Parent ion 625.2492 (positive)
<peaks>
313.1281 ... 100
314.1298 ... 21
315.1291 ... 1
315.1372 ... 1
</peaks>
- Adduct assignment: [2M+H]+
- Neutral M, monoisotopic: 312.1198
- Give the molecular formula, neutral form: C14H15F3N4O
- Elemental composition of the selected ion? C28H31F6N8O2+
- Instrument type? Bruker timsTOF Pro 2
- Collision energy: 40 eV
- Collision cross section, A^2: 245.3
